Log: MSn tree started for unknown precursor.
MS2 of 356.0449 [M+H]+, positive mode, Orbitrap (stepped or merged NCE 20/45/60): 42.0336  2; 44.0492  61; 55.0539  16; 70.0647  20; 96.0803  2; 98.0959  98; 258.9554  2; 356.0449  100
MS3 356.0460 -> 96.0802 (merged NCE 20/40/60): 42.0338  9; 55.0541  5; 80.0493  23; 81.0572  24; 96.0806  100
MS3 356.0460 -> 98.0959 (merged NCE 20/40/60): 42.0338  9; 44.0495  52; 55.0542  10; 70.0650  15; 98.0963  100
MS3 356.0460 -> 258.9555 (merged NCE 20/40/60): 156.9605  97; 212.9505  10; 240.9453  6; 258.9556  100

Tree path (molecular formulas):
C16H16Cl2NO4+ -(C10H6Cl2O4)-> C6H10N+
C16H16Cl2NO4+ -(C10H4Cl2O4)-> C6H12N+
C16H16Cl2NO4+ -(C6H11N)-> C10H5Cl2O4+
Formula	C16H15Cl2NO4
Smiles	CN1CCC(OC(=O)c2cc3cc(Cl)cc(Cl)c3oc2=O)CC1
